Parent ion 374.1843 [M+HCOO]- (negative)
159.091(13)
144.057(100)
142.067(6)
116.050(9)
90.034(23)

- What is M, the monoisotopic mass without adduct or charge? 329.1852
- Formula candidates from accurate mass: C17H23N5O2 (+2.8 ppm), C14H27ClF3N3 (+4.7 ppm), C14H27N5O2S (-7.4 ppm), C22H23N3 (-9.4 ppm); 26 CHNOPSFCl formulas within 10 ppm
- Molecular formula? C17H23N5O2
- Which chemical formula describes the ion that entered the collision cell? C18H24N5O4-
- Annotate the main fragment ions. 159.091 C10H11N2-, 144.057 C8H6N3-, 116.050 C8H6N-
- Molecular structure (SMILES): CC(NC(=O)NCC1(C)CCCO1)c1ccc(-n2ccnn2)cc1
- Compound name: 3-[(2-methyloxolan-2-yl)methyl]-1-{1-[4-(1H-1,2,3-triazol-1-yl)phenyl]ethyl}urea
- MS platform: Bruker timsTOF Pro 2
- CE: 60 eV
- CCS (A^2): 265.4
